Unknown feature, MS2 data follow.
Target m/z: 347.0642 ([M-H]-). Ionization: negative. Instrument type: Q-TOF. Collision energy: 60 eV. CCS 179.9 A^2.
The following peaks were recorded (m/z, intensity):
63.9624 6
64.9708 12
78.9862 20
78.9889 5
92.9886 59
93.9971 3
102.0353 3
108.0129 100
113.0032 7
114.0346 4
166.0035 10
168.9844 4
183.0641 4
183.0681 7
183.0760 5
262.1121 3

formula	C14H18ClFN2O3S
smiles	C(C(=O)N1CCCC1CS(=O)(=O)NC)c1c(F)cccc1Cl
